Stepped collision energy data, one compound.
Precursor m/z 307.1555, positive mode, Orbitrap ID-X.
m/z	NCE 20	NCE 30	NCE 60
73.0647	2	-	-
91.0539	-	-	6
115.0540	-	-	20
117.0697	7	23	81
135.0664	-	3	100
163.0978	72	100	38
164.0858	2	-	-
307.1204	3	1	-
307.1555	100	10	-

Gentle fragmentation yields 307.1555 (C18H19N4O+) as the main ion, while stronger fragmentation makes 135.0664 (C6H7N4+) the main ion.
adduct: [M+H]+
fragments: 163.0978 C8H11N4+; 135.0664 C6H7N4+; 117.0697 C9H9+; 115.0540 C9H7+
formula: C18H18N4O
smiles: CCn1c(NC(=O)C2Cc3ccccc3C2)nc2cccnc21
